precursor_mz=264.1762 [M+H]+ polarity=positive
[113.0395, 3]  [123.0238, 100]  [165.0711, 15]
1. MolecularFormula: C16H22FNO
2. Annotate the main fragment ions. 165.0711 C10H10FO+, 123.0238 C7H4FO+
3. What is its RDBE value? 6
4. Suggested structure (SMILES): CC1CCN(CCCC(=O)c2ccc(F)cc2)CC1
5. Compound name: Melperone
6. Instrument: Orbitrap ID-X
7. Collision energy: NCE 60%
